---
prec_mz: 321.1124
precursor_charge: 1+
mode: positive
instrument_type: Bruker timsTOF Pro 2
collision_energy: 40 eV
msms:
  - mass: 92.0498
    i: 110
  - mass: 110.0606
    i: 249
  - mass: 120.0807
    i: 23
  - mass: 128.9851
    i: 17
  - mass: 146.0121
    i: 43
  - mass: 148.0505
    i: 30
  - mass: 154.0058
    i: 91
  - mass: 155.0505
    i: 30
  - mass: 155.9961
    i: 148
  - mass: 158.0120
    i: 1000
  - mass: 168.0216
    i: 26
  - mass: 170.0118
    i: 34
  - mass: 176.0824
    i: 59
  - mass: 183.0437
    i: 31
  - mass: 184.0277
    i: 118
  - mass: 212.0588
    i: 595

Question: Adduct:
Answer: [M+H]+
Question: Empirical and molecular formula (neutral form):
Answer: C15H17ClN4O2
Question: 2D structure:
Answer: Cc1cccc(OC2CCN(c3cn[nH]c(=O)c3Cl)CC2)n1
